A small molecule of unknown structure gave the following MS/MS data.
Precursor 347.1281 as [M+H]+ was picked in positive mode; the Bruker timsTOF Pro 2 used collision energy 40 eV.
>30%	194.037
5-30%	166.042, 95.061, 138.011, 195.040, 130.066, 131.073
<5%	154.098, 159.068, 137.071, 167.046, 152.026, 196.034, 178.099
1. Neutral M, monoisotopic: 346.1197
2. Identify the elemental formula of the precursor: C17H20ClN4O2+
3. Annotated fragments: 194.037 C10H9ClNO+, 166.042 C9H9ClN+, 95.061 C5H7N2+
4. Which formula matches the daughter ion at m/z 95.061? C5H7N2+
5. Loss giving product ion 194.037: C7H11N3O
6. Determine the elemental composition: C17H19ClN4O2
7. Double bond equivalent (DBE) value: 10
8. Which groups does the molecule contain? amide, lactam, benzene ring, pyrazole, aryl chloride
9. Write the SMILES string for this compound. Cn1cc(CCC(=O)NC2CC(=O)N(c3ccccc3Cl)C2)cn1
